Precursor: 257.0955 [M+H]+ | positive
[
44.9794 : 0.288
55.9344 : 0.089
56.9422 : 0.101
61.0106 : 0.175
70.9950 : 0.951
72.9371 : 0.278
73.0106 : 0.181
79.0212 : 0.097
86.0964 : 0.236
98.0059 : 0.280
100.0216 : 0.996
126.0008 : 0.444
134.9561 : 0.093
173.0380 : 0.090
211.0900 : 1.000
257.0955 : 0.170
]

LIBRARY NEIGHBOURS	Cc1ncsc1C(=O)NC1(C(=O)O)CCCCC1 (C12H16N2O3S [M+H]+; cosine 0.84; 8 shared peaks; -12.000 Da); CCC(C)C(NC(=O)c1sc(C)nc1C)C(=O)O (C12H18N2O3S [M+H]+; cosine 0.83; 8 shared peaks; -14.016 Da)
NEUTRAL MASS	256.0882
CANDIDATE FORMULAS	C11H16N2O3S (+0.2 ppm), C10H18ClFO4 (+1.8 ppm), C9H18FO5P (+2.5 ppm), C6H17ClN6OS (+3.6 ppm); 13 CHNOPSFCl formulas within 5 ppm
FORMULA	C11H16N2O3S
PRECURSOR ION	C11H17N2O3S+
FRAGMENTS	211.0900 C10H15N2OS+, 173.0380 C6H9N2O2S+, 126.0008 C5H4NOS+, 100.0216 C4H6NS+, 98.0059 C4H4NS+, 86.0964 C5H12N+
NEUTRAL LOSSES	CH2O2 (formic acid (or H2O + CO)) to 211.0900
SMILES	Cc1ncsc1C(=O)NC(C(=O)O)C(C)(C)C
INSTRUMENT	Orbitrap ID-X, MSn scans merged into one pseudo-MS2
COLLISION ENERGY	merged NCE 20/30/40/60
